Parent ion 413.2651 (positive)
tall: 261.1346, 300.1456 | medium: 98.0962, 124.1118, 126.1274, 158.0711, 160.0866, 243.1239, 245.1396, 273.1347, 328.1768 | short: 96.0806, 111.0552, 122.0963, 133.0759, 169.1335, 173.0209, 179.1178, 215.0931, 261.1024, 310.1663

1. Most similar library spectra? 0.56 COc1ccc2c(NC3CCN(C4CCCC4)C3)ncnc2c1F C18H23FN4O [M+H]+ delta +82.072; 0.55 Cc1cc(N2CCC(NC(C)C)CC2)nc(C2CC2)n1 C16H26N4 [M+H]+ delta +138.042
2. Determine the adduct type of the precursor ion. [M+H]+
3. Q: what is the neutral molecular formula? C22H32N6O2
4. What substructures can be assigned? amide; tertiary amine; pyridine; piperidine; morpholine; pyrimidine
5. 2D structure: Cc1cc(C)c2c(N3CCOCC3)nc(C(=O)NCCCN3CCCCC3)nc2n1
6. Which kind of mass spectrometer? Orbitrap ID-X
7. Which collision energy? NCE 60%
